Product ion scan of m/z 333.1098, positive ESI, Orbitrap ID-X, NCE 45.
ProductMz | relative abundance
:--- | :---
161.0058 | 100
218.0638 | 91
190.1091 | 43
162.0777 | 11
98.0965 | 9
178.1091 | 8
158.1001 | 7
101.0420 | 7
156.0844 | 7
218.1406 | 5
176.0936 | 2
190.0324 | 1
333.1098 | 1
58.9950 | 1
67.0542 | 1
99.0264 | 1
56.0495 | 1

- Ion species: [M+H]+
- Mass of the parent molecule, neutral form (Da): 332.1017
- What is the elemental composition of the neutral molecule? C17H20N2OS2
